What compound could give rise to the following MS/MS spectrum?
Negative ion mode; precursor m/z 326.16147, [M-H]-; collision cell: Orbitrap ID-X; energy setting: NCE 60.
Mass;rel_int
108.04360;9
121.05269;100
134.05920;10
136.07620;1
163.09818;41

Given [M-H]-, one obtains M = 326.16147 + 1.0073 = 327.1687 Da.
Neutral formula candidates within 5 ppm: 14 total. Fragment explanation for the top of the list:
C12H22ClN9 +0.2 ppm, 100%
C12H21F4N5O +1.6 ppm, 68%
C17H21N5O2 -2.4 ppm, 100%
C10H26N5O5P +4.9 ppm, 74%
Explained-intensity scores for C17H21N5O2 and C12H22ClN9 are indistinguishable; the molecular formula is C17H21N5O2 (-2.4 ppm, RDBE 10).
Assign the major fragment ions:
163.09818 C8H11N4-, loss of C9H9NO2
134.05920 C6H6N4-, loss of C11H14NO2
108.04360 C4H4N4-, loss of C13H16NO2
Give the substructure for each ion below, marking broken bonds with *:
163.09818 *Nc1cnc(N2CCCC2)nc1
The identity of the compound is COc1ccc(C)cc1NC(=O)Nc1cnc(N2CCCC2)nc1, formula C17H21N5O2.
